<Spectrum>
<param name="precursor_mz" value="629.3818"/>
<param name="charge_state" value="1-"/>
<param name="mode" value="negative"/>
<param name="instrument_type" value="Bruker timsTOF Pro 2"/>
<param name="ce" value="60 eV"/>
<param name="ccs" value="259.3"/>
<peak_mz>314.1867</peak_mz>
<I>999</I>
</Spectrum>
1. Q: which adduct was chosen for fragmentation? [2M-H]-
2. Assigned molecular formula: C18H25N3O2
3. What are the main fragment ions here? 314.1867 C18H24N3O2-
